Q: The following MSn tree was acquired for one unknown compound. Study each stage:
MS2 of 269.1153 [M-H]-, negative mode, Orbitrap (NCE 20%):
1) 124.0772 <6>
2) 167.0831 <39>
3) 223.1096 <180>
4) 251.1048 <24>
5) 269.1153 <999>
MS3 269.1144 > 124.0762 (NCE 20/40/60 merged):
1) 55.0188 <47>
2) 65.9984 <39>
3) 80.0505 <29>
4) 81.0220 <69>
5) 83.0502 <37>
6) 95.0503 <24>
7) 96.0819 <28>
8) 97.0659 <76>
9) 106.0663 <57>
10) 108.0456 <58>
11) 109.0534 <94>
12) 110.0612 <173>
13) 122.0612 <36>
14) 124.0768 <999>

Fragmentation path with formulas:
C12H17N2O5- -(C5H7NO4)-> C7H10NO-
Elemental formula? C12H18N2O5. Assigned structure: Cc1noc(C(C)C)c1C(=O)NCC(C)(O)C(=O)O.
